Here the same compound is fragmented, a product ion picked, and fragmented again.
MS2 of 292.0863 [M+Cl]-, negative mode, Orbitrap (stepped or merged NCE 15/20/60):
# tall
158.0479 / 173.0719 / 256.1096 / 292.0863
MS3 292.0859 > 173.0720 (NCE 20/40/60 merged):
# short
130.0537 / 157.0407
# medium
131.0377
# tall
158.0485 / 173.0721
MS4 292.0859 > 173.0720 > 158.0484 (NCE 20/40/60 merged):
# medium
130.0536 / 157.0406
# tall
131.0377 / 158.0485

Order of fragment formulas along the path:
C14H15ClN3O2- -(C4H6ClNO)-> C10H9N2O- -(CH3)-> C9H6N2O-
- Top-ranked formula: C14H15N3O2
- Structure, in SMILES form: Cn1c(=O)ccc2ccc(NC(=O)NC3CC3)cc21
